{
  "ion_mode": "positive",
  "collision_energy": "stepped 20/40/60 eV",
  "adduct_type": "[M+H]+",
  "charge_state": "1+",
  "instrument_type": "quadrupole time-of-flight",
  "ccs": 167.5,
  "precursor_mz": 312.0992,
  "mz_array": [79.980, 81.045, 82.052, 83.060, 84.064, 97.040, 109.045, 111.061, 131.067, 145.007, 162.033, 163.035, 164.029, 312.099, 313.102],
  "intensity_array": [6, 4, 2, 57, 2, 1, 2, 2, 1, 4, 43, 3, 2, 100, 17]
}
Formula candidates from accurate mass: C12H20F2NO2PS (-0.4 ppm), C11H16F3N3O2S (+1.3 ppm), C12H19ClFNO5 (-5.3 ppm), C9H10FN9O3 (+9.2 ppm); 51 CHNOPSFCl formulas within 10 ppm
Molecular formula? C11H16F3N3O2S
Substance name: 1-methyl-N-[3-(trifluoromethyl)cyclohexyl]-1H-pyrazole-5-sulfonamide
Annotation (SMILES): Cn1nccc1S(=O)(=O)NC1CCCC(C(F)(F)F)C1
